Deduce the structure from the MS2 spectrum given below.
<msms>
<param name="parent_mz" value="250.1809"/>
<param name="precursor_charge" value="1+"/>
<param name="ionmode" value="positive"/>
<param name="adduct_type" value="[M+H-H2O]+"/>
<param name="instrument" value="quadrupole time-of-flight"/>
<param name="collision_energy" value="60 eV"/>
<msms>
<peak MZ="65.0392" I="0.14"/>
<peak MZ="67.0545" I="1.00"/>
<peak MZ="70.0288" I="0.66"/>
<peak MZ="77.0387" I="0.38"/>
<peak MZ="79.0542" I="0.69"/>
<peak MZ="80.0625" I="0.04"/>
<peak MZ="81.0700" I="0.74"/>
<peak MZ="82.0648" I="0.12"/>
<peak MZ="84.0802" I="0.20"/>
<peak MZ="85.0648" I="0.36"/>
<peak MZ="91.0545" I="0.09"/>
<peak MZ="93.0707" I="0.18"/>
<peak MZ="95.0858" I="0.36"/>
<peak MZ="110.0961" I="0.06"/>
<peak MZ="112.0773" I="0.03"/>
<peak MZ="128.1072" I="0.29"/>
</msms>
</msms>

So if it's [M+H-H2O]+, the molecule itself is 250.1809 + 17.0033 = 267.1842 Da.
8 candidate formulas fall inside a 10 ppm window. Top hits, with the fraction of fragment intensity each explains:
C8H25N7OS +0.2 ppm, 72%
C12H26FNO4 -1.5 ppm, 19%
C15H25NO3 +2.8 ppm, 100%
C9H26N5O2P +6.6 ppm, 72%
C8H22FN7O2 +8.6 ppm, 76%
Best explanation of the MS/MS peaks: C15H25NO3 (+2.8 ppm, RDBE 4).
Fragment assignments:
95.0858 C7H11+, loss of C8H13NO2
85.0648 C5H9O+, loss of C10H15NO
81.0700 C6H9+, loss of C9H15NO2
79.0542 C6H7+, loss of C9H17NO2
77.0387 C6H5+, loss of C9H19NO2
70.0288 C3H4NO+, loss of C12H20O
67.0545 C5H7+, loss of C10H17NO2
Bond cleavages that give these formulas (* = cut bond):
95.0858 *CC1(*)CCCCC1
85.0648 *OC1CCCC1*
81.0700 *C1(*)CCCCC1
79.0542 *C1(*)CCCCC1
Note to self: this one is C1CCC2OCCN(C(=O)CC3(O)CCCCC3)C12, C15H25NO3.
